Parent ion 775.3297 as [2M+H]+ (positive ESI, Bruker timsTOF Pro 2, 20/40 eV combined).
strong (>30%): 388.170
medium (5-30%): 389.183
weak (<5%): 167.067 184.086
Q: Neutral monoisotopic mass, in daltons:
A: 387.1617
Q: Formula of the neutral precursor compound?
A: C20H25N3O3S
